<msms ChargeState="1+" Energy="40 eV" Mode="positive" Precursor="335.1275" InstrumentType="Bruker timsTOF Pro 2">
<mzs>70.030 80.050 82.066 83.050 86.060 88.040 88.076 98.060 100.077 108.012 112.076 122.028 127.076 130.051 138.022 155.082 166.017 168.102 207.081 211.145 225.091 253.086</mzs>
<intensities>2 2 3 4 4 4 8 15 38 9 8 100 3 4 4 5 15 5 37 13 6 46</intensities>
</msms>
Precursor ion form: [M+H]+. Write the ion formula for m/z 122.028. C3H8NO2S+. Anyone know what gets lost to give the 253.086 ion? C5H6O. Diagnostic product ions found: 100.077 = methylene-morpholinium. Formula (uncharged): C13H22N2O6S. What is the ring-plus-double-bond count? 4. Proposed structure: CS(=O)(=O)N(CC(=O)O)CC1CN(C(=O)CC2CC2)CCO1.
